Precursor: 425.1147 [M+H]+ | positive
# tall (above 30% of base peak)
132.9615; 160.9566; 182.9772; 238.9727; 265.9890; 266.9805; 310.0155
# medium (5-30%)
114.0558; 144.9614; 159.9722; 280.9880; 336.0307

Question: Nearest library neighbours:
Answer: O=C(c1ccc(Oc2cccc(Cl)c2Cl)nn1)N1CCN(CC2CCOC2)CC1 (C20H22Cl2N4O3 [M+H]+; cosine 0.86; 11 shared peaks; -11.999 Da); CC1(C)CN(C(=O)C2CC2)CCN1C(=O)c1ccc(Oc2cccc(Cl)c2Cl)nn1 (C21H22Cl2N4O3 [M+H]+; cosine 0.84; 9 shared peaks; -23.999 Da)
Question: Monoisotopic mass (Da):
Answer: 424.1069
Question: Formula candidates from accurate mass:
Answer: C16H31Cl2FO3S2 (-0.3 ppm), C19H22Cl2N4O3 (+1.2 ppm), C15H15ClF2N10O (-3.0 ppm), C16H18F5N4O2P (-3.1 ppm); 255 CHNOPSFCl formulas within 10 ppm
Question: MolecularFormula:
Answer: C19H22Cl2N4O3
Question: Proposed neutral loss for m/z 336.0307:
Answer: C4H11NO
Question: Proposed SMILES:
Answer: CC1(C)CN(C(=O)c2ccc(Oc3cccc(Cl)c3Cl)nn2)CCN1CCO
Question: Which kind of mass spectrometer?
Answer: Bruker timsTOF Pro 2
Question: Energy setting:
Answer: 60 eV
Question: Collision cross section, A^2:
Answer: 193.3
